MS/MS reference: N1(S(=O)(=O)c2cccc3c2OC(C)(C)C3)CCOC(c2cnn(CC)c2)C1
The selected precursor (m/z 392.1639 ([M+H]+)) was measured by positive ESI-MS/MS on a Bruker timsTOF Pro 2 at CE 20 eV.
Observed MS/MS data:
(97.076,10) (C5H9N2+)
(139.087,4) (C7H11N2O+)
(164.118,6) (C9H14N3+)
(180.114,58) (C9H14N3O+)
(181.121,81)
(211.042,4) (C10H11O3S+)
(254.085,12) (C12H16NO3S+)
(392.165,100) (C19H26N3O4S+)
CCS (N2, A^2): 193.8
